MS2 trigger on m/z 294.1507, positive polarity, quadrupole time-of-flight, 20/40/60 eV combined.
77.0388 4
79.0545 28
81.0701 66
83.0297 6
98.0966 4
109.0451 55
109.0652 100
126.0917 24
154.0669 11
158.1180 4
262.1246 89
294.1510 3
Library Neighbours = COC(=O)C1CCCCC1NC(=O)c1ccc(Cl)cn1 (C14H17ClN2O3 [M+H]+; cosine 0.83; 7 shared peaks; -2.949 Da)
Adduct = [M+H]+
Neutral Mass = 293.1427
Formula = C16H20FNO3
Smiles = COC(=O)C1CCCCC1NC(=O)Cc1ccccc1F
